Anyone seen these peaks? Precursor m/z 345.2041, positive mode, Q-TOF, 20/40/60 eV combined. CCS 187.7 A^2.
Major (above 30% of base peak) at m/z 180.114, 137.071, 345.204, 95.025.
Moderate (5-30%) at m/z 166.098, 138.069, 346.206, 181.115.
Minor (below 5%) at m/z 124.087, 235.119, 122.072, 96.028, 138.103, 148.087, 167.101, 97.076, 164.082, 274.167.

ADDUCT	[M+H]+
PRECURSOR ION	C17H25N6O2+
FORMULA	C17H24N6O2
RDBE	9
GROUPS	amide, aniline nitrogen, morpholine, pyrazole, pyrimidine
SMILES	CCCn1cc(C(=O)N2CCOC(c3ccnc(N(C)C)n3)C2)cn1
NAME	N,N-dimethyl-4-[4-(1-propyl-1H-pyrazole-4-carbonyl)morpholin-2-yl]pyrimidin-2-amine
